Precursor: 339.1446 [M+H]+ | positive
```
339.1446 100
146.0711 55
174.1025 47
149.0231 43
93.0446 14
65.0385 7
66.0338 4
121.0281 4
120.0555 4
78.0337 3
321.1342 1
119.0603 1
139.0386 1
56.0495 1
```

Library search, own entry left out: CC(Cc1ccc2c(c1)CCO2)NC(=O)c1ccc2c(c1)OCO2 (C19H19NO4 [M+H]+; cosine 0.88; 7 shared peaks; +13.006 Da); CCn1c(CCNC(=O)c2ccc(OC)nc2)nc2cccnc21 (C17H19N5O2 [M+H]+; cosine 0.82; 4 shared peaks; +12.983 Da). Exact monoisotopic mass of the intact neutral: 338.1379. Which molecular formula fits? C18H18N4O3. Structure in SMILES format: CCn1c(CCNC(=O)c2ccc3c(c2)OCO3)nc2cccnc21. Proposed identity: N-(2-{3-ETHYL-3H-IMIDAZO[4,5-B]PYRIDIN-2-YL}ETHYL)-2H-1,3-BENZODIOXOLE-5-CARBOXAMIDE. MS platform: Orbitrap ID-X, MSn scans merged into one pseudo-MS2. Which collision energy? NCE 15/20/30/40/60 merged.
